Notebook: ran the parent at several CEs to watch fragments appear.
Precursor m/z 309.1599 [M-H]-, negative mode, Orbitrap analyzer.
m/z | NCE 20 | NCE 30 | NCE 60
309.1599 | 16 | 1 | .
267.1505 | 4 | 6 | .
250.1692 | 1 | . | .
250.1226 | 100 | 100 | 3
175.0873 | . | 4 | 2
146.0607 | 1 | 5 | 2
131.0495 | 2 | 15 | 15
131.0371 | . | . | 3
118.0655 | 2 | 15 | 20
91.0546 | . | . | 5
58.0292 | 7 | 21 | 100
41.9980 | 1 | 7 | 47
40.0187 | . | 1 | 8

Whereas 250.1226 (C17H16NO-) is the most intense fragment under gentle conditions, 58.0292 (C2H4NO-) prevails under harsh ones.
Q: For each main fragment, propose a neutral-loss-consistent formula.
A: 250.1226 C17H16NO-; 131.0495 C9H7O-; 118.0655 C8H8N-; 58.0292 C2H4NO-; 41.9980 CNO-
Q: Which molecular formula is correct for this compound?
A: C19H22N2O2
Q: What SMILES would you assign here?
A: CC(=O)NC(Cc1ccccc1)C(=O)NC(C)c1ccccc1
